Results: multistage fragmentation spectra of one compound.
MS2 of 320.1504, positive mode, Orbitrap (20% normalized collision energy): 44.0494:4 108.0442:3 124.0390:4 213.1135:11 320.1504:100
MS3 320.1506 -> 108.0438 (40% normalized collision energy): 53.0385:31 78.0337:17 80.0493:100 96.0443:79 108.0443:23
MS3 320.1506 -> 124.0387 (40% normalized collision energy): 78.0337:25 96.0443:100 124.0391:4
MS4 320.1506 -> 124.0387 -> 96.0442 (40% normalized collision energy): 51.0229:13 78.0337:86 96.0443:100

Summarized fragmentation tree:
C18H18N5O+ -(C12H12N4)-> C6H6NO+
What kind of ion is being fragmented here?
[M+H]+
What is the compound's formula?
C18H17N5O
Resolved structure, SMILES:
c1ccnc(C(=O)N2CC3CN(c4ccc(C#N)cn4)CC3C2)c1
